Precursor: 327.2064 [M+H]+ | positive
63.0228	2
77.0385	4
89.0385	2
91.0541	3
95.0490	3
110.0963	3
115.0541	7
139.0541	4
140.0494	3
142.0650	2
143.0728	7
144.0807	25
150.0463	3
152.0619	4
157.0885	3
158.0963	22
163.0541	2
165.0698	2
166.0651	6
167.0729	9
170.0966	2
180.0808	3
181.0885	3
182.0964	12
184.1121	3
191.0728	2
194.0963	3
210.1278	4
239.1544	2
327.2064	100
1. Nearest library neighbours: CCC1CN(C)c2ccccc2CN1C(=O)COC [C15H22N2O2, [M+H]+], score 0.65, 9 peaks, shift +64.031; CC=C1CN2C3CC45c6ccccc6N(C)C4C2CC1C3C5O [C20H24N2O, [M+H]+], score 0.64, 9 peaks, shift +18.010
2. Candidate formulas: C20H26N2O2 (-0.9 ppm), C15H29F3N2S (-3.8 ppm), C13H23FN8O (+3.8 ppm), C14H32Cl2N4 (-3.9 ppm), C17H27FN2O3 (-4.4 ppm); 13 CHNOPSFCl formulas within 5 ppm
3. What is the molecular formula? C20H26N2O2
4. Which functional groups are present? alcohol, tertiary amine, aniline nitrogen, benzene ring, piperidine
5. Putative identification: ajmaline
6. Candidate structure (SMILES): CCC1C2CC3C4N(C)c5ccccc5C45CC(C2C5O)N3C1O
7. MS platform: Orbitrap ID-X, MSn scans merged into one pseudo-MS2
8. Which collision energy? merged NCE 20/40/60
